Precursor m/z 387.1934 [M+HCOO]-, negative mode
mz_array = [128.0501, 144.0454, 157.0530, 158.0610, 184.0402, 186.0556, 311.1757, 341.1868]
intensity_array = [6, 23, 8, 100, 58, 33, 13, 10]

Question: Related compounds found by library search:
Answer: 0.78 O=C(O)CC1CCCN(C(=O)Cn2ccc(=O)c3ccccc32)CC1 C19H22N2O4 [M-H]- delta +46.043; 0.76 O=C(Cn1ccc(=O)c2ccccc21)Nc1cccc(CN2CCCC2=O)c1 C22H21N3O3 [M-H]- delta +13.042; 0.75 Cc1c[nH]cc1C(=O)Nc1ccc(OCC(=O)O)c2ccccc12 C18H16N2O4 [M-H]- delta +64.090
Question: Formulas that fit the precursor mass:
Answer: C15H29F3N2OS (-0.2 ppm), C20H26N2O3 (+2.5 ppm), C20H26F4 (-5.5 ppm), C15H32F2N2S2 (-6.7 ppm), C13H31N2O6P (+9.4 ppm); 39 CHNOPSFCl formulas within 10 ppm
Question: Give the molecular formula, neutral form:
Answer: C20H26N2O3
Question: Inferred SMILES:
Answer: CC(C)C1(CO)CCCN(C(=O)Cn2ccc(=O)c3ccccc32)C1
Question: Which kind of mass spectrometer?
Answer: Bruker timsTOF Pro 2
Question: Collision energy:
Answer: 40 eV
Question: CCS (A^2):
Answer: 194.1
